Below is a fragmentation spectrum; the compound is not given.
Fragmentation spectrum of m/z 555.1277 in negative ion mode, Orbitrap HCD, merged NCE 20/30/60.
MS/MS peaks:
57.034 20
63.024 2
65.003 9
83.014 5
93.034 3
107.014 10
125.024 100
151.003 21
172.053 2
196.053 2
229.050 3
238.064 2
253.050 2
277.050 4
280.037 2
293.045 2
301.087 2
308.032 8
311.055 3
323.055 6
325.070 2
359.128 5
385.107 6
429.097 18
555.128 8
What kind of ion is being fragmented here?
[M-H]-
Theoretical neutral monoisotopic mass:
556.1369
Peak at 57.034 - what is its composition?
C3H5O-
Empirical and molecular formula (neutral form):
C31H24O10
Which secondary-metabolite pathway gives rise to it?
Shikimates and Phenylpropanoids / Flavonoids / Flavanones
Substructure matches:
ketone; phenol; methoxy; benzene ring
Proposed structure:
COc1ccc(C2Oc3cc(O)cc(O)c3C(=O)C2C2C(=O)c3c(O)cc(O)cc3OC2c2ccc(O)cc2)cc1
Compound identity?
Sikokianin C
Predominant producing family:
Thymelaeaceae
